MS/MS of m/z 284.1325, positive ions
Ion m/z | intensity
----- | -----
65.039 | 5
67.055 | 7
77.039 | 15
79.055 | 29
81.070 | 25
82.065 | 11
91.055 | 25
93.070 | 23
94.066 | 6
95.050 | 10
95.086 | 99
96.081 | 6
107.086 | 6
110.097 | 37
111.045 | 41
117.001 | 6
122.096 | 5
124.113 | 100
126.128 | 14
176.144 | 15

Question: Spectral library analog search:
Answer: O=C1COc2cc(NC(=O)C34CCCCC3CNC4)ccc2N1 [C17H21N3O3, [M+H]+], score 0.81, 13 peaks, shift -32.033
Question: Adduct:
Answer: [M+H]+
Question: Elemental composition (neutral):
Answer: C14H21NO3S
Question: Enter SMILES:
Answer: Cc1cc(S(=O)(=O)N2CC3CCCCC3C2)c(C)o1
Question: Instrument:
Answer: Bruker timsTOF Pro 2
Question: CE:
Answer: 60 eV
Question: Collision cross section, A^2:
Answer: 163.0
